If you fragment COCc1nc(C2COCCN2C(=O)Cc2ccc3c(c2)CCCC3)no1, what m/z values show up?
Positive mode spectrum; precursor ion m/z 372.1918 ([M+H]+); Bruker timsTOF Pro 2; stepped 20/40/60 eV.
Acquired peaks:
86.0601/1.00 C4H8NO+ | 91.0541/0.03 C7H7+ | 105.0700/0.04 C8H9+ | 117.0697/0.10 C9H9+ | 130.0781/0.05 C10H10+ | 145.1017/0.64 C11H13+ | 200.1036/0.30 C8H14N3O3+ | 258.1495/0.08 C16H20NO2+ | 372.1920/0.08 C20H26N3O4+
